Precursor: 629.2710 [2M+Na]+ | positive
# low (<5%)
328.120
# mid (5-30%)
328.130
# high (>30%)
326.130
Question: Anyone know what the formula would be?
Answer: C16H21N3OS
Question: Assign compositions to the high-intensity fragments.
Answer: 326.130 C16H21N3NaOS+
Question: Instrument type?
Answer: Bruker timsTOF Pro 2
Question: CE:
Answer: 60 eV
Question: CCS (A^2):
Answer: 243.8
